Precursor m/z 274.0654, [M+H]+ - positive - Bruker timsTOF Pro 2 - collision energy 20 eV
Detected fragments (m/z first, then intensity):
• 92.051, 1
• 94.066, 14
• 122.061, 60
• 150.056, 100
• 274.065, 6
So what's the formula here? C13H11N3O2S
Structure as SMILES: c1c(C)ccn(Cc2nc(-c3ccsc3)no2)c1=O
